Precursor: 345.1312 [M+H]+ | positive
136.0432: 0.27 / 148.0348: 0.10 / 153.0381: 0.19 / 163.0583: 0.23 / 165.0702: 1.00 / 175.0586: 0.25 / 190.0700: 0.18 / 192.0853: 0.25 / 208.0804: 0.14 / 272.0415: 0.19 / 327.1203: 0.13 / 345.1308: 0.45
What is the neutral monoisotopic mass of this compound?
344.1228
Formulas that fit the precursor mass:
C7H17F5N6O4 (+2.3 ppm), C15H24N2O3S2 (+3.2 ppm), C20H24OS2 (-8.5 ppm); 76 CHNOPSFCl formulas within 10 ppm
State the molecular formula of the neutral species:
C15H24N2O3S2
Which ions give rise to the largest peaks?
272.0415 C11H14NO3S2+, 192.0853 C11H14NS+, 175.0586 C11H11S+, 163.0583 C10H11S+, 136.0432 C4H10NO2S+
Precursor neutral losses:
C4H11N (diethylamine) to 272.0415
Deduced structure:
CCN(CC)S(=O)(=O)N1CCC2(CC1)OCCc1ccsc12
Instrument:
Bruker timsTOF Pro 2
Energy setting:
stepped 20/40/60 eV
Collision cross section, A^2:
176.4
